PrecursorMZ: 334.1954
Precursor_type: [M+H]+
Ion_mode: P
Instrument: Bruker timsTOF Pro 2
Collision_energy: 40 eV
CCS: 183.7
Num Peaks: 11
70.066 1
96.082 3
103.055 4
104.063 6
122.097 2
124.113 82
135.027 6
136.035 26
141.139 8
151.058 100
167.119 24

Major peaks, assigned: 167.119 C9H15N2O+; 151.058 C9H11S+; 141.139 C8H17N2+; 136.035 C8H8S+; 124.113 C8H14N+. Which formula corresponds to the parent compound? C18H27N3OS. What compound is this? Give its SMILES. CSc1ccc(C(C)NC(=O)NC2CCN3CCCC3C2)cc1. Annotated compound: 1-[(1S)-1-[4-(methylsulfanyl)phenyl]ethyl]-3-(octahydroindolizin-7-yl)urea.
